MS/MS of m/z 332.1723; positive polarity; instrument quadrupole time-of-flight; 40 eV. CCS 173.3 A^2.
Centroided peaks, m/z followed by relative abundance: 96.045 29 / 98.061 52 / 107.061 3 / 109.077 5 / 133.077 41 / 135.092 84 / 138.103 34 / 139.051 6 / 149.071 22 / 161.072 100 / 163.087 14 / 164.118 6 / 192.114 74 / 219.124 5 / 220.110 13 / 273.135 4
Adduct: [M+H]+
Neutral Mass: 331.1644
Formula: C16H21N5O3
Rdbe: 9
Smiles: Cc1cc(CNC(=O)C2CC(=O)N(C)C2c2cnn(C)c2C)on1
